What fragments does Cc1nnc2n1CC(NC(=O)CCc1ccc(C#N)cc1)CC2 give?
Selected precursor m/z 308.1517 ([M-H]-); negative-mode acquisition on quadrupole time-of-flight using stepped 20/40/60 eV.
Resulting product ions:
> 30 %: 151.0992 [C7H11N4-]	308.1521 [C17H18N5O-]
5–30 %: 95.0487 [C6H7O-]	96.0566 [C4H6N3-]	102.0355 [C7H4N-]	128.0504 [C9H6N-]	134.0724 [C7H8N3-]	173.0740 [C10H9N2O-]
